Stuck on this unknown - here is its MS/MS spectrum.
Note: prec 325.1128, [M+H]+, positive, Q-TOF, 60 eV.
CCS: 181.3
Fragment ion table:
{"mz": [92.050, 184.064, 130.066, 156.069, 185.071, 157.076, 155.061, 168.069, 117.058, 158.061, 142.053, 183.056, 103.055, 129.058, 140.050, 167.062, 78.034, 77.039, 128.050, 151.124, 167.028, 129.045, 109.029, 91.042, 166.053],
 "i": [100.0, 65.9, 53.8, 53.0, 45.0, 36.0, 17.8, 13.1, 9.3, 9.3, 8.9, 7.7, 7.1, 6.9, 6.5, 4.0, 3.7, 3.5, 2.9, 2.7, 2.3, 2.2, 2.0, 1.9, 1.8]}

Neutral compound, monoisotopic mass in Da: 324.1045. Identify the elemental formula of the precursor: C17H17N4OS+. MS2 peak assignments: 185.071 C11H9N2O+; 184.064 C11H8N2O+; 183.056 C11H7N2O+; 168.069 C11H8N2+; 157.076 C10H9N2+; 156.069 C10H8N2+; 155.061 C10H7N2+; 92.050 C6H6N+. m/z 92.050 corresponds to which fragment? C6H6N+. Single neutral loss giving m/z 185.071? C6H8N2S. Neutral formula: C17H16N4OS. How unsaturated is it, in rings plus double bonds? 12. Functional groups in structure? amide; pyridine; thiazole. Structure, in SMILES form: O=C(Nc1ncc(C2CC2)s1)c1cccn1Cc1ccncc1.
